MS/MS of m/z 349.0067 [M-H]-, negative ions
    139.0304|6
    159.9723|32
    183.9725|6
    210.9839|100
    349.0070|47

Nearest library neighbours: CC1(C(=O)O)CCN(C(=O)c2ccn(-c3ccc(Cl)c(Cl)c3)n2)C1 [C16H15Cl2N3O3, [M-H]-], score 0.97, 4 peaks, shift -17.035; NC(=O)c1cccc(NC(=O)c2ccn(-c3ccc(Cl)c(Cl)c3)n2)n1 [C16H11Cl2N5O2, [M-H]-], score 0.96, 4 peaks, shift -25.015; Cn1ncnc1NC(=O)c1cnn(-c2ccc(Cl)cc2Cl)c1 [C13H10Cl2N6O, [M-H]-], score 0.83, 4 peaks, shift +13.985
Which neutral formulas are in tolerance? C15H9Cl2FN4O (+0.7 ppm), C13H16ClO5PS (-1.4 ppm), C8H10F4N4O3S2 (+2.7 ppm), C18H4F6O (-7.6 ppm), C14H8F2N4OS2 (+9.2 ppm); 143 CHNOPSFCl formulas within 10 ppm
What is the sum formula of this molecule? C15H9Cl2FN4O
What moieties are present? amide; benzene ring; pyridine; pyrazole; aryl fluoride; aryl chloride
Enter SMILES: O=C(Nc1ccc(F)nc1)c1ccn(-c2ccc(Cl)c(Cl)c2)n1
MS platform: Bruker timsTOF Pro 2
Energy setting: 20/40/60 eV combined
CCS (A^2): 192.8
